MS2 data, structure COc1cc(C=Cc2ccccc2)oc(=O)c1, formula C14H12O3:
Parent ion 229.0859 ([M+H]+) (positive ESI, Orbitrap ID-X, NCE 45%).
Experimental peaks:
strong (>30%): 103.054 [C8H7+] 131.049 141.069
medium (5-30%): 68.997 115.054 152.062 [C12H8+] 153.069 [C12H9+] 155.048 168.056 [C12H8O+] 169.064 [C12H9O+] 179.049 [C13H7O+] 183.080 [C13H11O+] 186.067 [C12H10O2+] 201.091 [C13H13O2+] 229.085 [C14H13O3+]
